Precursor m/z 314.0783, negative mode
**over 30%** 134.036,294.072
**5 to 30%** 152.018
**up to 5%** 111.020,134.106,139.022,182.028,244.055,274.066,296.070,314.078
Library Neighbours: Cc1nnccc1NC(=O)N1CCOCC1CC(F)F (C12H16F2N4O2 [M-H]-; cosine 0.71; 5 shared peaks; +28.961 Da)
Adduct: [M-H]-
Formula: C13H15F2N3O2S
Fragments: 294.072 C13H13FN3O2S-; 274.066 C13H12N3O2S-; 244.055 C12H10N3OS-; 152.018 C7H6NOS-; 134.036 C6H4N3O-
Neutral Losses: FH (hydrogen fluoride) to 294.072
Smiles: O=C(NC(CCO)c1cccs1)c1ccnn1CC(F)F
Instrument: Bruker timsTOF Pro 2
Collision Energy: 20 eV
Ccs: 166.3
